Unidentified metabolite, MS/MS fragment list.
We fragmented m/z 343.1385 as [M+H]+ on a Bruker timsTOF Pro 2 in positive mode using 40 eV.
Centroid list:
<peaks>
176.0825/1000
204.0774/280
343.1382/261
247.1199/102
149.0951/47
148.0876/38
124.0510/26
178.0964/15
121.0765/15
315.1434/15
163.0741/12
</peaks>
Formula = C15H17F3N4O2
Smiles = Cc1nc2cc(=O)[nH]n2c(C)c1CC(=O)NC1CC(C(F)(F)F)C1
Name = 2-{5,7-dimethyl-2-oxo-1H,2H-pyrazolo[1,5-a]pyrimidin-6-yl}-N-[3-(trifluoromethyl)cyclobutyl]acetamide
